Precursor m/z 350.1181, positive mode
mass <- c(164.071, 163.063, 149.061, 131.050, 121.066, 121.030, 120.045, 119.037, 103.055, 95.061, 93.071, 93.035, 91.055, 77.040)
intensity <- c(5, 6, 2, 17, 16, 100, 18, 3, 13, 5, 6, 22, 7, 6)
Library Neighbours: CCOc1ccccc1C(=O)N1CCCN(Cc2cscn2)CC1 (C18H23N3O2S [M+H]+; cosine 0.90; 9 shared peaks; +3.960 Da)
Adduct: [M+H]+
Neutral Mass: 349.1096
Formula: C16H19N3O4S
Fragments: 131.050 C9H7O+; 121.066 C8H9O+; 121.030 C7H5O2+; 120.045 C7H6NO+; 103.055 C8H7+; 93.035 C6H5O+; 91.055 C7H7+; 77.040 C6H5+
Smiles: CCOc1ccccc1C(=O)NCCS(=O)(=O)Nc1ccccn1
Name: 2-ethoxy-N-{2-[(pyridin-2-yl)sulfamoyl]ethyl}benzamide
Instrument: Bruker timsTOF Pro 2
Collision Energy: 60 eV
Ccs: 180.3
